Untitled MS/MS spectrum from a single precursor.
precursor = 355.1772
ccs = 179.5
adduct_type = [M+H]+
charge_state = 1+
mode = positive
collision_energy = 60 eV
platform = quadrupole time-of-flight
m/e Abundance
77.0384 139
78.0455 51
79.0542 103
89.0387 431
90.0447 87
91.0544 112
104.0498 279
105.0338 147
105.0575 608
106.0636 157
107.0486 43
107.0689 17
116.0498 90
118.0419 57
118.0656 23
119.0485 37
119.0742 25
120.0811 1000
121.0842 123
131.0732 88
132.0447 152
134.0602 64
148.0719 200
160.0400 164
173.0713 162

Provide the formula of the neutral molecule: C19H22N4O3. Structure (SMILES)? c1cc(C(=O)NC)ccc1CNC(=O)NCc1ccc(C(=O)NC)cc1.
